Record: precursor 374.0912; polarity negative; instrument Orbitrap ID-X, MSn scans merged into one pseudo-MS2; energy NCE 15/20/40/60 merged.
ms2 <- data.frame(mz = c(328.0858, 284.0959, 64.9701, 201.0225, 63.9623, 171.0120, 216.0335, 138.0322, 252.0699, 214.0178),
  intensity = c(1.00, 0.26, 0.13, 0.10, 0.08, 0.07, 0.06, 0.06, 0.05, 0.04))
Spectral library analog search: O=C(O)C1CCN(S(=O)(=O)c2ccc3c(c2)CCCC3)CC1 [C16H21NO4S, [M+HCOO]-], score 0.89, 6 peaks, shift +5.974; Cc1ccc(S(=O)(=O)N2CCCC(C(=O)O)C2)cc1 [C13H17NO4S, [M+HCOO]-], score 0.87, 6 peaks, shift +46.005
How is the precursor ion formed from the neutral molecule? [M+HCOO]-
Empirical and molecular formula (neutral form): C14H19NO6S
SMILES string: COc1ccc(S(=O)(=O)N2CCC(C(=O)O)CC2)c(OC)c1
